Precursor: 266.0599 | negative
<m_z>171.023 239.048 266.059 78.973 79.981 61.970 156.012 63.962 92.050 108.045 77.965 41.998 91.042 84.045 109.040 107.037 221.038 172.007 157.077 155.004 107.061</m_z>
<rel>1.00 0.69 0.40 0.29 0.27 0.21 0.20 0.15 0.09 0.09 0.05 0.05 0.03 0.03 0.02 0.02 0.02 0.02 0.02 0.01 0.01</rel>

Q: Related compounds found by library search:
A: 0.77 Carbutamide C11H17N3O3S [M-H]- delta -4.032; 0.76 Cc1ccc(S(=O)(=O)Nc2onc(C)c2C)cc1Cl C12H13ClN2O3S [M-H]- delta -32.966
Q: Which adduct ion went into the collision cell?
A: [M-H]-
Q: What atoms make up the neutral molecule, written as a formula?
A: C11H13N3O3S
Q: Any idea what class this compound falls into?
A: Benzenesulfonamides
Q: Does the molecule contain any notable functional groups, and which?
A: aniline nitrogen; sulfonamide; benzene ring
Q: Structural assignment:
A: Cc1noc(NS(=O)(=O)c2ccc(N)cc2)c1C
Q: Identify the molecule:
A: sulfisoxazole
Q: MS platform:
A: Orbitrap ID-X, MSn scans merged into one pseudo-MS2
Q: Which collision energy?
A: stepped or merged NCE 20/30/40/60
